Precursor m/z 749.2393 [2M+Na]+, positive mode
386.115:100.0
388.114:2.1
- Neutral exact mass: 363.1253
- Give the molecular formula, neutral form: C17H21N3O4S
- Any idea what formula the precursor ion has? C34H42N6NaO8S2+
- Main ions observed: 386.115 C17H21N3NaO4S+
- Instrument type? Bruker timsTOF Pro 2
- Energy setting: 40 eV
- CCS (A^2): 268.1
